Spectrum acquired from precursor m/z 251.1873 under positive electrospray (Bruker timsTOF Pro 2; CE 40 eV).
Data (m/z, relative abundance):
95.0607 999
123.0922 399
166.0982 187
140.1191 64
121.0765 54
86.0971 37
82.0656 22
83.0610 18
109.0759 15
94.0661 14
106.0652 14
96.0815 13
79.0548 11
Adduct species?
[M+H]+
Suggest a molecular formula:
C13H22N4O
Report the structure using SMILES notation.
Cc1[nH]ncc1CCCNC(=O)NC1CCCC1
What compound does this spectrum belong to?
1-cyclopentyl-3-[3-(5-methyl-1H-pyrazol-4-yl)propyl]urea
